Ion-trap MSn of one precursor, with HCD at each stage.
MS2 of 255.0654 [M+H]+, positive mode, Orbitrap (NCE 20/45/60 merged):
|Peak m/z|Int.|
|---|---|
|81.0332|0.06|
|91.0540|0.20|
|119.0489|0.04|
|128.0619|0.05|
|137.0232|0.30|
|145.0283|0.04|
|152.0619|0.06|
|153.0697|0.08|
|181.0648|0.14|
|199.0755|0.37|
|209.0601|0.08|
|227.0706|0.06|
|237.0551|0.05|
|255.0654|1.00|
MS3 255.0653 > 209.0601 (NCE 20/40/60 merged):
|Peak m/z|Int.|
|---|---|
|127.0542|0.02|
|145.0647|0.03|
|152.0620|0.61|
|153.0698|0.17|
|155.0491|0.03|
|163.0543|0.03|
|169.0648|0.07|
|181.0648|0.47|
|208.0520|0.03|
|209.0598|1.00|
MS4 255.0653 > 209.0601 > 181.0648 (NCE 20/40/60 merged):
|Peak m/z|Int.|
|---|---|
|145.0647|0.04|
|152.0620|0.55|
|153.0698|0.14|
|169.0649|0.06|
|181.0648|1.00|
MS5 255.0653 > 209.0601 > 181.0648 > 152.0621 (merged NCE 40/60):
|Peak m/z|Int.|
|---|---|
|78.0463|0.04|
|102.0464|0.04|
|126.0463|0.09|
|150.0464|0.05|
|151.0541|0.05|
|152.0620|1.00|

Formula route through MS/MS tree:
C15H11O4+ -(CH2O2)-> C14H9O2+ -(CO)-> C13H9O+ -(CHO)-> C12H8+
FORMULA: C15H10O4
NP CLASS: Shikimates and Phenylpropanoids / Flavonoids / Aurones
SMILES: O=C1C(=Cc2ccc(O)cc2)Oc2cc(O)ccc21
NAME: Hispidol
